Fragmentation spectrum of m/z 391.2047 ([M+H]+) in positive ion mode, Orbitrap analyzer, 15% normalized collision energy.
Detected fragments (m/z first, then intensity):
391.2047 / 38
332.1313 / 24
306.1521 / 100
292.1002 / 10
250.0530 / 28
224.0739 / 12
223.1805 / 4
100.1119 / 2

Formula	C21H30N2O3S
Smiles	COc1ccccc1C1C(C(=O)NC(C)C)SCC(=O)N1C1CCCCC1
